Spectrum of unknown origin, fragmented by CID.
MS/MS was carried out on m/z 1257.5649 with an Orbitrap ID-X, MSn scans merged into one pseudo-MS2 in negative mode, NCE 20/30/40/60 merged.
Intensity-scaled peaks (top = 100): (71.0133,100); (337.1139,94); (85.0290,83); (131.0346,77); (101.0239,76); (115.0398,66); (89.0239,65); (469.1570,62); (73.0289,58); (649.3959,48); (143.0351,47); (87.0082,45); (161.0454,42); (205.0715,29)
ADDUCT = [M+Cl]-
NEUTRAL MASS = 1222.5982
PRECURSOR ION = C58H94ClO27-
FRAGMENTS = 337.1139 C13H21O10-, 85.0290 C4H5O2-, 71.0133 C3H3O2-
FORMULA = C58H94O27
RDBE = 12
CLASS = Lipids and lipid-like molecules / Prenol lipids
NP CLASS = Terpenoids; Triterpenoids
GROUPS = ester; alcohol; glycoside
SMILES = CC1OC(OC2C(OC(=O)C34CCC(C)(C)CC3C3=CCC5C6(C)CC(O)C(OC7OC(CO)C(O)C(O)C7O)C(C)(CO)C6CCC5(C)C3(C)CC4)OC(CO)C(O)C2O)C(O)C(OC2OCC(O)(CO)C2O)C1OC1OCC(O)C(O)C1O
NAME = Polygalasaponin V
